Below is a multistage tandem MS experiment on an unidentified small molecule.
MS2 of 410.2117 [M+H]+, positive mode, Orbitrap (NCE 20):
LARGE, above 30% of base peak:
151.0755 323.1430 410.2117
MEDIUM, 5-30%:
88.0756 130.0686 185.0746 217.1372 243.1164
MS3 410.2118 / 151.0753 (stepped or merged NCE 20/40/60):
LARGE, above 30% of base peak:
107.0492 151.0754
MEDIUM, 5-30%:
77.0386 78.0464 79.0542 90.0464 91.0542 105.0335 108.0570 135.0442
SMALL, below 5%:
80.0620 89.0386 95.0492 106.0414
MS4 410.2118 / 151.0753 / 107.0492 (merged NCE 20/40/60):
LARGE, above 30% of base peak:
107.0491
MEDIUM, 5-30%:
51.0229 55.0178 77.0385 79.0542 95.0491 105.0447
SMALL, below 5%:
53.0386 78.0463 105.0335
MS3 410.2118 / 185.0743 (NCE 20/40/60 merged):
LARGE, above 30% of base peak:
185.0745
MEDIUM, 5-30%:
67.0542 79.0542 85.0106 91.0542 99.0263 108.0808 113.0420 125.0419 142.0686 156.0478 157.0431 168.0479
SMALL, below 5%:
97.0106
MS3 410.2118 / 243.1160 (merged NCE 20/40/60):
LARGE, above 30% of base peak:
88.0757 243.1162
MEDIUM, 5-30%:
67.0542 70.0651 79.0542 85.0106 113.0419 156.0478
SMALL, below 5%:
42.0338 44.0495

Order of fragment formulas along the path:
C20H32N3O4S+, minus C11H21N3O2S gives C9H11O2+, minus C2H4O gives C7H7O+
C20H32N3O4S+, minus C12H19NO3 gives C8H13N2OS+
C20H32N3O4S+, minus C9H13NO2 gives C11H19N2O2S+
1. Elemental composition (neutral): C20H31N3O4S
2. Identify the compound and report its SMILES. COc1ccc(CNC(=O)NCC2(N3CCOCC3)CCSCC2)cc1OC
